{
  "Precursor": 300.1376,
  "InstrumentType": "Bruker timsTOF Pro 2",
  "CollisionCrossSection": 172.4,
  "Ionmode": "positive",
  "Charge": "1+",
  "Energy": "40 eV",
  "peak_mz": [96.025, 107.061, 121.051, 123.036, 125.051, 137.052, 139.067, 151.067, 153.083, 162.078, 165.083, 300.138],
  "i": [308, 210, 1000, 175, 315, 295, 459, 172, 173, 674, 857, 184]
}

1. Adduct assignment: [M+H]+
2. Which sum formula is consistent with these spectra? C14H14FN7
3. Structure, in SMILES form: Fc1ccc(N2CCN(c3ccc4nncn4n3)CC2)nc1
4. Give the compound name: 1-(5-fluoropyridin-2-yl)-4-{[1,2,4]triazolo[4,3-b]pyridazin-6-yl}piperazine
